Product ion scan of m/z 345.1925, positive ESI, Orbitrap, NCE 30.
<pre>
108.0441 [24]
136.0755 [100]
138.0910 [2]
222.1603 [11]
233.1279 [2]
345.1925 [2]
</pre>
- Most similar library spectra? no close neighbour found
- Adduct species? [M+H]+
- Candidate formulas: C10H26ClFN8O2 (+0.3 ppm), C18H24N4O3 (+1.1 ppm), C18H32O2S2 (+2.5 ppm); 22 CHNOPSFCl formulas within 5 ppm
- State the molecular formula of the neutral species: C18H24N4O3
- Assigned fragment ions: 222.1603 C12H20N3O+, 136.0755 C8H10NO+, 108.0441 C6H6NO+
- Assigned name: 3-{1-[(6-ETHOXYPYRIDIN-3-YL)METHYL]PYRROLIDIN-3-YL}-1-[(FURAN-2-YL)METHYL]UREA
- Compound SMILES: C1C(NC(=O)NCc2ccco2)CCN1Cc1ccc(OCC)nc1
